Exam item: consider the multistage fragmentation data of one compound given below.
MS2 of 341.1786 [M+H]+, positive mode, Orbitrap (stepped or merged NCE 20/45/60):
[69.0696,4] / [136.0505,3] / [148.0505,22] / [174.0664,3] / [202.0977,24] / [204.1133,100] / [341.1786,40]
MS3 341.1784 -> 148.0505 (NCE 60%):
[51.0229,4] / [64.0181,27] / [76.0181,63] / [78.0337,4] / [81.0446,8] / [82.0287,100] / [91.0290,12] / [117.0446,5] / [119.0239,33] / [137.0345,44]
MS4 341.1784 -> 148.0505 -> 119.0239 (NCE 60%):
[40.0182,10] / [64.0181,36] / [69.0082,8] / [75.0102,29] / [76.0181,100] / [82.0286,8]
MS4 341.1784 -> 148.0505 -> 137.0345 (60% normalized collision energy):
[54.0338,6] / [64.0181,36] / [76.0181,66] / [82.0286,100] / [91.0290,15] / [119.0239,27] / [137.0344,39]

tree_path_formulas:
C16H23F2N4O2+ -(C9H17F2NO)-> C7H6N3O+ -(CH3N)-> C6H3N2O+
{"formula": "C16H22F2N4O2", "smiles": "O=C(Nc1ccc(N2CCCCC2)nc1)N1CCOCC(F)(F)C1"}
